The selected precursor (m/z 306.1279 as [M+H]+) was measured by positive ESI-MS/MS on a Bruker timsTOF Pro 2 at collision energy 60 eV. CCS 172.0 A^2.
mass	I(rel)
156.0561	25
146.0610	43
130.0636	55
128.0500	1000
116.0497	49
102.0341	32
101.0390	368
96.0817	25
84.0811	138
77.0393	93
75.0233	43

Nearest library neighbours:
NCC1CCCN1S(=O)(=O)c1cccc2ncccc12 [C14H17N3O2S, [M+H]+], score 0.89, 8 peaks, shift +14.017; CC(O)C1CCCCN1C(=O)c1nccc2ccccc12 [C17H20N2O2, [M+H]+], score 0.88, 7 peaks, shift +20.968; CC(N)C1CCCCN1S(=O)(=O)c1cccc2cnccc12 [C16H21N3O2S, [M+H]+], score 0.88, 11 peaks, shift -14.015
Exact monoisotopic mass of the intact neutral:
305.1198
Elemental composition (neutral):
C15H19N3O2S
Which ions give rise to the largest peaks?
130.0636 C9H8N+, 128.0500 C9H6N+, 84.0811 C5H10N+, 77.0393 C6H5+
Hallmark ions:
84.0811 = tetrahydropyridinium (piperidine type), 77.0393 = phenyl
Proposed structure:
NCC1CCCCN1S(=O)(=O)c1cccc2cnccc12
